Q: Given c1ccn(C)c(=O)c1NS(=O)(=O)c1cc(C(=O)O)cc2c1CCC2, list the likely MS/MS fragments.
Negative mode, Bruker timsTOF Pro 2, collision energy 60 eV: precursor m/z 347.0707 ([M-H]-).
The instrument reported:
108.033 = 100.0
123.057 = 87.2
115.056 = 7.1
116.062 = 4.6
63.963 = 4.2
155.086 = 2.4
179.017 = 2.1
CCS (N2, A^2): 171.2
